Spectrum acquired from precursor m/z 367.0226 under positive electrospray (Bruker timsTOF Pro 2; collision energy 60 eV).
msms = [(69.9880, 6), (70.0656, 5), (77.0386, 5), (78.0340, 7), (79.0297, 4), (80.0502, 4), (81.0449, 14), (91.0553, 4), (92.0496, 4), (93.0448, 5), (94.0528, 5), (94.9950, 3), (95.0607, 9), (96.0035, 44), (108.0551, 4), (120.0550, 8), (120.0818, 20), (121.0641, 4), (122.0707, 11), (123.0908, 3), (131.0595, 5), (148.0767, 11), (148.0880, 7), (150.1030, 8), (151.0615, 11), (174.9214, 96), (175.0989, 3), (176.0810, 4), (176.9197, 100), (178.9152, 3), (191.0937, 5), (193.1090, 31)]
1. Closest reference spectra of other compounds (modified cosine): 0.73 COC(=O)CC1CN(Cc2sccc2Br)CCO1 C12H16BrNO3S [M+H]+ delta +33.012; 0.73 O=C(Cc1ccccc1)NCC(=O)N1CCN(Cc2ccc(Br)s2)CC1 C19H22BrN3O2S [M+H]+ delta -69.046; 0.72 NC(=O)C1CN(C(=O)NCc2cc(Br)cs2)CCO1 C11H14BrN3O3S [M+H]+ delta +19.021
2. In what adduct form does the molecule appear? [M+H]+
3. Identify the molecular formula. C14H15BrN4OS
4. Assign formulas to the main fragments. 193.1090 C9H13N4O+, 174.9214 C5H4BrS+, 96.0035 C5H4S+
5. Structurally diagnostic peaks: 70.0656 = pyrrolinium (proline/pyrrolidine immonium)
6. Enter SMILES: O=C(NCc1cc(Br)cs1)c1ccc(N2CCCC2)nn1
